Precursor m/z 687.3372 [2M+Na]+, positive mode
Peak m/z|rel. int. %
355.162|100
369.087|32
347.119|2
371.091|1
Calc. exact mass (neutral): 332.1736. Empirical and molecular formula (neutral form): C18H24N2O4. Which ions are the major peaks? 355.162 C18H24N2NaO4+. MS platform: Bruker timsTOF Pro 2. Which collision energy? 40 eV. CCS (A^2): 246.7.
